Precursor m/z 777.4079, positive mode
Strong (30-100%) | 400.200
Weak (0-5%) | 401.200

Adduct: [2M+Na]+
Neutral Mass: 377.2103
Formula: C23H27N3O2
Fragments: 400.200 C23H27N3NaO2+
Instrument: Bruker timsTOF Pro 2
Collision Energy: stepped 20/40/60 eV
Ccs: 275.8
